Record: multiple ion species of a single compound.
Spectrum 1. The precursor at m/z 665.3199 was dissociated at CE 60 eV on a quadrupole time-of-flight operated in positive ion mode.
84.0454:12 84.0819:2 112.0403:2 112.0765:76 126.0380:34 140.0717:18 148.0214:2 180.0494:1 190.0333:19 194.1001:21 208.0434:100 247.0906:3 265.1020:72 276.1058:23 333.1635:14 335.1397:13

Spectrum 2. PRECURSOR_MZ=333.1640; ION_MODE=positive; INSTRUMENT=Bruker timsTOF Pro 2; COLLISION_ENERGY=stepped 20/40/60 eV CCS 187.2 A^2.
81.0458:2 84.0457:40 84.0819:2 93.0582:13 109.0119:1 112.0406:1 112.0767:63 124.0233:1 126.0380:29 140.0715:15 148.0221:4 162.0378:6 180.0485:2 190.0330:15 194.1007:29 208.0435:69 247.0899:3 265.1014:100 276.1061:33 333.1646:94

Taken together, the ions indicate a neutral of 332.1563 from 665.3199 as [2M+H]+, 332.1567 from 333.1640 as [M+H]+.
FORMULA: C18H24N2O2S
FRAGMENTS: from the [M+H]+ precursor, 276.1061 C15H18NO2S+; 265.1014 C13H17N2O2S+; 208.0435 C10H10NO2S+; 112.0767 C6H10NO+; 84.0457 C4H6NO+
SMILES: CCN1CC(C(=O)Nc2ccccc2SC2CCCC2)CC1=O
NAME: N-[2-(cyclopentylsulfanyl)phenyl]-1-ethyl-5-oxopyrrolidine-3-carboxamide
